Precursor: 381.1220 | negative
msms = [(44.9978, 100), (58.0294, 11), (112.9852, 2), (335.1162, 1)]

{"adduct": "[M+HCOO]-", "neutral_mass": "336.1241", "formula": "C17H21ClN2O3", "precursor_ion": "C18H22ClN2O5-", "smiles": "CC(=O)NC(CC(=O)N1CCOCC12CC2)c1ccc(Cl)cc1", "instrument": "Orbitrap ID-X", "collision_energy": "20% (normalized)"}
